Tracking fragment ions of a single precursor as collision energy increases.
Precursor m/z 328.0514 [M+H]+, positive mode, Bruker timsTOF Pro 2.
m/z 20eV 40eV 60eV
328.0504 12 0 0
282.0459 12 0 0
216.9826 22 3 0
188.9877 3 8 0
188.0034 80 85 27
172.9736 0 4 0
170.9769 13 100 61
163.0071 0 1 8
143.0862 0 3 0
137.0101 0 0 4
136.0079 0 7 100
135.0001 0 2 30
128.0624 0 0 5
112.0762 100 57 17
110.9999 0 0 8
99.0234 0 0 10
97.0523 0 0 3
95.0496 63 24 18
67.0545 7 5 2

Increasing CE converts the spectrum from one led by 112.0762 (C6H10NO+) to one led by 136.0079 (C8H5Cl+).
FRAGMENTS	282.0459 C14H14Cl2NO+; 216.9826 C9H7Cl2O2+; 188.0034 C8H8Cl2N+; 170.9769 C8H5Cl2+; 136.0079 C8H5Cl+; 135.0001 C8H4Cl+; 112.0762 C6H10NO+; 95.0496 C6H7O+
FORMULA	C15H15Cl2NO3
SMILES	C1(C(=O)NC(C)(C(=O)O)c2ccc(Cl)c(Cl)c2)CC12CC2
